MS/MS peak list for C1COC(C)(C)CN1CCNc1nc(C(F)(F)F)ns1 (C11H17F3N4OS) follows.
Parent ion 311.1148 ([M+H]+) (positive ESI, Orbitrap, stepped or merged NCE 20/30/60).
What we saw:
55.054	5
70.065	4
84.080	4
86.006	5
98.096	4
101.016	3
107.971	12
116.107	19
126.012	3
142.123	6
148.998	3
174.013	9
194.019	21
196.015	73
239.057	52
311.115	100
